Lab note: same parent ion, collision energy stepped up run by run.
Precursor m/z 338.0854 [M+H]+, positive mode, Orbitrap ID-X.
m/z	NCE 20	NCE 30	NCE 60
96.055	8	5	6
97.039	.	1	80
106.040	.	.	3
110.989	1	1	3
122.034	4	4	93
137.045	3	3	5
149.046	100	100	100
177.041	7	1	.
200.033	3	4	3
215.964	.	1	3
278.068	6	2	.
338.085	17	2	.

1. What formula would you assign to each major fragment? 149.046 C6H5N4O+
2. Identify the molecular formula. C14H10F3N5O2
3. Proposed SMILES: n12cccnc1nn(CC(=O)Nc1ccccc1C(F)(F)F)c2=O
